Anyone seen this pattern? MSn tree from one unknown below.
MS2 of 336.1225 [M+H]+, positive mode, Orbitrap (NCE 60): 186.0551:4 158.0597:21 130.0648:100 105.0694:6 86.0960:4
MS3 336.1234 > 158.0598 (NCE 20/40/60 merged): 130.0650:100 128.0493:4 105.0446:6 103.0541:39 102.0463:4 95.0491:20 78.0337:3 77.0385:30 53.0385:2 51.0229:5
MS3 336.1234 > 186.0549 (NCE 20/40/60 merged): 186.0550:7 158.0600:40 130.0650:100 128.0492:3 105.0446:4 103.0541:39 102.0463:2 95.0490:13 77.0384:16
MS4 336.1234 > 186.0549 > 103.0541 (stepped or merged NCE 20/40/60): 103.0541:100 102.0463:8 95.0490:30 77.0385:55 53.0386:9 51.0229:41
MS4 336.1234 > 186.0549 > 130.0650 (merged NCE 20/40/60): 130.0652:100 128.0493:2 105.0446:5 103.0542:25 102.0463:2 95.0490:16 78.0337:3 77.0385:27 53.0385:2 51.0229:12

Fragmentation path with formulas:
C20H18NO4+ -(C10H10O3)-> C10H8NO+
C20H18NO4+ -(C9H10O2)-> C11H8NO2+ -(C3HNO2)-> C8H7+
C20H18NO4+ -(C9H10O2)-> C11H8NO2+ -(C2O2)-> C9H8N+
formula	C20H17NO4
smiles	C(OC(=O)c1cc(=O)[nH]c2ccc(C)cc12)C(=O)c1ccc(C)cc1
